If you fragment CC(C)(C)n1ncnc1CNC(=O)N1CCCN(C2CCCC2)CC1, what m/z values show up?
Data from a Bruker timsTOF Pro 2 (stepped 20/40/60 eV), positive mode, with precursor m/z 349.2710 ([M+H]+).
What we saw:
strong (>30%): 169.1704 [C10H21N2+]
medium (5-30%): 82.0401 [C3H4N3+] 101.1076 [C5H13N2+] 125.0460 [C4H5N4O+] 349.2716 [C18H33N6O+]
weak (<5%): 99.0555 [C4H7N2O+] 167.1182 [C9H15N2O+] 181.1084 [C8H13N4O+] 293.2082 [C14H25N6O+]
CCS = 181.9
